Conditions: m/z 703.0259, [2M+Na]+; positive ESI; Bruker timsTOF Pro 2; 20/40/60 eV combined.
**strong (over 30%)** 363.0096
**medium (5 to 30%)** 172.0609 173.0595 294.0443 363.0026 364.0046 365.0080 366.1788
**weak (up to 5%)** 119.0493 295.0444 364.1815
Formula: C13H12N2O5S2
Smiles: Cc1cccc(C(N)=O)c1NS(=O)(=O)c1csc(C(=O)O)c1
Name: 4-[(2-carbamoyl-6-methylphenyl)sulfamoyl]thiophene-2-carboxylic acid
